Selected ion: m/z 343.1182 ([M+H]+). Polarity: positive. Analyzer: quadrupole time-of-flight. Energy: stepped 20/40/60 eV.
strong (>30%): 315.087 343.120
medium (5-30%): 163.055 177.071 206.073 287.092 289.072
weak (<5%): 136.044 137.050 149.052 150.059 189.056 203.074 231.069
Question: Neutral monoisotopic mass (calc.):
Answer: 342.1104
Question: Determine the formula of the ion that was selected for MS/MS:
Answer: C15H15F4N4O+
Question: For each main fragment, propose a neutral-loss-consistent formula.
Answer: 315.087 C13H11F4N4O+, 289.072 C11H9F4N4O+, 287.092 C12H11F4N4+, 177.071 C11H10FO+
Question: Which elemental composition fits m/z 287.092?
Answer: C12H11F4N4+
Question: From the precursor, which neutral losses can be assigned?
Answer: C2H4 (ethylene) to 315.087
Question: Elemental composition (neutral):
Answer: C15H14F4N4O
Question: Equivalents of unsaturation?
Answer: 9
Question: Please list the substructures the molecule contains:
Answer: amide, benzene ring, trifluoromethyl, aryl fluoride
Question: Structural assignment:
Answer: O=C(c1ccc(-n2cncn2)c(F)c1)N(CC(F)(F)F)C1CCC1
